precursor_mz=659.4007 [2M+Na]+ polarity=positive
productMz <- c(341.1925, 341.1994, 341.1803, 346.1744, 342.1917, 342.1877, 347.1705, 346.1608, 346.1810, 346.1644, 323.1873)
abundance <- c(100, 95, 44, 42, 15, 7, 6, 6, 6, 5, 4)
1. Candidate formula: C17H26N4O2
2. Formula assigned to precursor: C34H52N8NaO4+
3. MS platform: Bruker timsTOF Pro 2
4. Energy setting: stepped 20/40/60 eV
5. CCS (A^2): 248.5
